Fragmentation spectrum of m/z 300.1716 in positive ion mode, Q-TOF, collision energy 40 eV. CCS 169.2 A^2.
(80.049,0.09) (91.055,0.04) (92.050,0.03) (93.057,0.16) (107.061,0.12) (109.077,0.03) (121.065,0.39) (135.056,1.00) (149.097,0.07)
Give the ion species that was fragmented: [M+H]+. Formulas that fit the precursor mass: C15H26NO3P (-2.4 ppm), C17H21N3O2 (+3.2 ppm), C12H22ClN7 (+6.0 ppm), C10H18FN9O (+8.3 ppm); 22 CHNOPSFCl formulas within 10 ppm. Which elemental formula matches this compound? C17H21N3O2. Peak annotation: 135.056 C7H7N2O+, 121.065 C8H9O+, 93.057 C6H7N+. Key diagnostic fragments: 91.055 = benzyl/tropylium. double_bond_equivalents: 9. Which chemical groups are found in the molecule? methoxy; urea; benzene ring; pyridine. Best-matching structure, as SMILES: COc1cccc(CC(C)NC(=O)NCc2ccncc2)c1.
